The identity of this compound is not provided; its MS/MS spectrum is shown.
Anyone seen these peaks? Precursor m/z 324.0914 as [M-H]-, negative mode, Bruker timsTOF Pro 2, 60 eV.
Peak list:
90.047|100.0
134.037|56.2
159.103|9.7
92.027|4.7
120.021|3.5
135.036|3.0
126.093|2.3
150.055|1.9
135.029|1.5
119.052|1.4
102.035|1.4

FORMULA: C15H19NO5S
SMILES: C1CCCC1NC(=O)CS(=O)(=O)c1ccc(C(=O)OC)cc1
